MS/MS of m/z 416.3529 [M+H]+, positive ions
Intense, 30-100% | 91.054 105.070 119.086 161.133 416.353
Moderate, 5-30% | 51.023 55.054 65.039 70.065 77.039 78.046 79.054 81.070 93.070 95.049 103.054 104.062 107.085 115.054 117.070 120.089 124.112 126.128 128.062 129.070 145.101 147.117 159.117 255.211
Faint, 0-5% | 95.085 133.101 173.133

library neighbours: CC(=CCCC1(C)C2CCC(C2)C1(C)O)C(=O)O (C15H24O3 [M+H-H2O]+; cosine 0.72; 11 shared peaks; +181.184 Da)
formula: C27H45NO2
fragments: 255.211 C19H27+, 161.133 C12H17+, 159.117 C12H15+, 147.117 C11H15+, 119.086 C9H11+, 105.070 C8H9+, 95.049 C6H7O+, 91.054 C7H7+
class: Steroids and steroid derivatives / Steroidal alkaloids
groups: alcohol; secondary amine; piperidine; steroid-type tetracycle
smiles: CC1CCC2(NC1)OC1CC3C4CCC5CC(O)CCC5(C)C4CCC3(C)C1C2C
name: Tomatidine
instrument: Orbitrap ID-X, MSn scans merged into one pseudo-MS2
collision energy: NCE 20/40/60 merged
